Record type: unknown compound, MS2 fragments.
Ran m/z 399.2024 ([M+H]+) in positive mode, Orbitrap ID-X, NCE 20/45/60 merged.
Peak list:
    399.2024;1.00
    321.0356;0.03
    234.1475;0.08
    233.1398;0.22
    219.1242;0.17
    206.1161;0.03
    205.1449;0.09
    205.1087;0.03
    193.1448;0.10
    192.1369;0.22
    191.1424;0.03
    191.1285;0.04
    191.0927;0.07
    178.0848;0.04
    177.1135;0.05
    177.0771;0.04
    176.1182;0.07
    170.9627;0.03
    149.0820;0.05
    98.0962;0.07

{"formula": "C21H26N4O4", "smiles": "COc1cc(C(C)=O)ccc1OCC(=O)Nc1cc(N2CCC(C)CC2)ncn1"}
